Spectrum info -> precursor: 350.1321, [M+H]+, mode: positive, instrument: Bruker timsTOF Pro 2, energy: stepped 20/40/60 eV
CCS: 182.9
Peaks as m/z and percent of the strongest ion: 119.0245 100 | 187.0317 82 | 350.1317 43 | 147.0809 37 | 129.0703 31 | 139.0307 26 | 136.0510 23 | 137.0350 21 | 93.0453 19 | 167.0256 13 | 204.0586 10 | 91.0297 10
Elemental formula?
C17H17F2N3O3
2D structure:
c12ccccc1CCC(O)C2NC(=O)Nc1ccc(OC(F)F)nc1
